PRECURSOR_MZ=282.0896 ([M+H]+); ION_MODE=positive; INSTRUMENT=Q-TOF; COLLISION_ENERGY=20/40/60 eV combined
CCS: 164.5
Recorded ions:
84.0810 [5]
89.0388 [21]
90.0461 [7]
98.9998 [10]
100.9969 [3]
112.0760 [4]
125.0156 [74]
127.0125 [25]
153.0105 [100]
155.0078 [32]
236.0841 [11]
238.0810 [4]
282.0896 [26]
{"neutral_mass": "281.0819", "precursor_ion": "C14H17ClNO3+", "formula": "C14H16ClNO3", "smiles": "Cc1cc(Cl)cc(C(=O)N2CCC(C)(C(=O)O)C2)c1"}
